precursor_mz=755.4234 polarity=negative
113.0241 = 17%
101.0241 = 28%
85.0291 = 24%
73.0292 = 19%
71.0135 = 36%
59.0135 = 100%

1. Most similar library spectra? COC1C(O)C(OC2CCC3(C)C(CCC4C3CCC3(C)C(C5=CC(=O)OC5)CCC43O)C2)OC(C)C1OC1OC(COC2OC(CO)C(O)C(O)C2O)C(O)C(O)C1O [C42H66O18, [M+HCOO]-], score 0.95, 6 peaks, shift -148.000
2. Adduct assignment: [M+HCOO]-
3. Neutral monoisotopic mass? 710.4241
4. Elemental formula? C38H62O12
5. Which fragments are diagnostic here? 113.0241 = hexuronic-acid or hexose ring fragment, 59.0135 = acetate or sugar cross-ring ion
6. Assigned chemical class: Steroidal glycosides
7. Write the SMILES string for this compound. CC(=O)OC1CC2(C)C3CC=C4C(CC(OC5OC(CO)C(O)C(O)C5O)C(O)C4(C)C)C3(C)CCC2(C)C1C(C)(O)C(=O)CCC(C)(C)O
8. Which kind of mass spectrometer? Orbitrap ID-X
9. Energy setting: NCE 60%
